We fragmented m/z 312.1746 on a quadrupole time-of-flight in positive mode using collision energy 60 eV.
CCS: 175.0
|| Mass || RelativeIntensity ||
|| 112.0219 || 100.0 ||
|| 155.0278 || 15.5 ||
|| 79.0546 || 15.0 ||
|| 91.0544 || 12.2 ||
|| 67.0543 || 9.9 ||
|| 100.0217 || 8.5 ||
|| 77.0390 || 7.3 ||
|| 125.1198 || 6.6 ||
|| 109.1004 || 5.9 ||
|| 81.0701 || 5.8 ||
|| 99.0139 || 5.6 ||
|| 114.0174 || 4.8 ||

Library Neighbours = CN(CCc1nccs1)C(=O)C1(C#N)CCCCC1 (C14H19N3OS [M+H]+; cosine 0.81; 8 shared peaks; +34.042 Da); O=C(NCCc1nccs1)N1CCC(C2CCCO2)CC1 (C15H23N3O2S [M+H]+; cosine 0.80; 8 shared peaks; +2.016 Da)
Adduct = [M+H]+
Formula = C15H25N3O2S
Fragments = 155.0278 C6H7N2OS+, 125.1198 C8H15N+, 112.0219 C5H6NS+, 109.1004 C8H13+, 100.0217 C4H6NS+, 81.0701 C6H9+, 79.0546 C6H7+, 67.0543 C5H7+
Name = 1-[(1-hydroxycycloheptyl)methyl]-1-methyl-3-[2-(1,3-thiazol-2-yl)ethyl]urea
Smiles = CN(CC1(O)CCCCCC1)C(=O)NCCc1nccs1
